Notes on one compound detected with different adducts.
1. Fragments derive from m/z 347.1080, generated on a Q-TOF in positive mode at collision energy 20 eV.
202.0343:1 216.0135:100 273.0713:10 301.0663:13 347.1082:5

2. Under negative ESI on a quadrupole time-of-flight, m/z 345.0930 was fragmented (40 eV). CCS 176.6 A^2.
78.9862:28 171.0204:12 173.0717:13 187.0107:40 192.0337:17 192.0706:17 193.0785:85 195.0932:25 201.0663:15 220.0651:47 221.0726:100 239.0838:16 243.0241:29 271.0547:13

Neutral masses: 346.1007 from 347.1080 as [M+H]+, 346.1003 from 345.0930 as [M-H]-.
Give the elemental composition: C14H19FN2O5S. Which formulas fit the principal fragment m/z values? from the [M-H]- precursor, 243.0241 C9H8FN2O3S-; 221.0726 C11H10FN2O2-; 193.0785 C10H10FN2O-; 187.0107 C7H6FNO2S-; 78.9862 CH3O2S-. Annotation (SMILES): CCOC(=O)CN(CC)C(=O)c1ccc(F)c(NS(C)(=O)=O)c1. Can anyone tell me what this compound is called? ethyl 2-[N-ethyl-1-(4-fluoro-3-methanesulfonamidophenyl)formamido]acetate.
